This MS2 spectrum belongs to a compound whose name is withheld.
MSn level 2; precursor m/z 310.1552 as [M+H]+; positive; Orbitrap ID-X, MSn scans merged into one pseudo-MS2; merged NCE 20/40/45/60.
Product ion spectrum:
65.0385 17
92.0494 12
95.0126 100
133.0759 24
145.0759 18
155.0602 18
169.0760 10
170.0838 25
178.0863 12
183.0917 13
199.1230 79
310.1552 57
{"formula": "C18H19N3O2", "name": "furan-2-yl[2-(1-methyl-1H-benzimidazol-2-yl)piperidin-1-yl]methanone", "smiles": "Cn1c(C2CCCCN2C(=O)c2ccco2)nc2ccccc21"}
